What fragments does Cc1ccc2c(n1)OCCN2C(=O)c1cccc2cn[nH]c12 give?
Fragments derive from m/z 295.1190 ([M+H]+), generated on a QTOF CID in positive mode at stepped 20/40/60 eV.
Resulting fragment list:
m/z 90.0346 intensidad 32 / m/z 92.0503 intensidad 4 / m/z 117.0453 intensidad 35 / m/z 145.0404 intensidad 100 / m/z 151.0871 intensidad 32 / m/z 171.0561 intensidad 5 / m/z 277.1096 intensidad 4 / m/z 295.1199 intensidad 71
CCS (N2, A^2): 169.9
